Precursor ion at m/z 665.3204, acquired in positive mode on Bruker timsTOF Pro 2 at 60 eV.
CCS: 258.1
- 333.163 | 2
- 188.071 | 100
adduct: [2M+H]+
neutral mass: 332.1558
formula: C18H24N2O2S
fragments: 188.071 C11H10NO2+
rdbe: 8
groups: amide, lactam, thioether, benzene ring
smiles: CC1(C)CCN(C(=O)c2ccc(N3CCCC3=O)cc2)CCS1
